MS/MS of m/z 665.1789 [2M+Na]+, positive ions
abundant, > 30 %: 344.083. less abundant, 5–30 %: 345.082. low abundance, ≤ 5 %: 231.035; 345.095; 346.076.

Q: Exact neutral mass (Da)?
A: 321.0947
Q: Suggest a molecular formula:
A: C15H16FN3O2S
Q: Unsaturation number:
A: 9
Q: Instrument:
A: Bruker timsTOF Pro 2
Q: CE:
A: 40 eV
Q: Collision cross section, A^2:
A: 241.3
